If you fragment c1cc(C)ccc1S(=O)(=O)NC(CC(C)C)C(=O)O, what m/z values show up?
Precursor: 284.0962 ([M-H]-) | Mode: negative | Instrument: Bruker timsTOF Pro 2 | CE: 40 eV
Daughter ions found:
mass;relative abundance
63.963;18
78.974;4
79.982;5
91.055;43
106.067;37
107.050;9
155.017;84
170.028;100
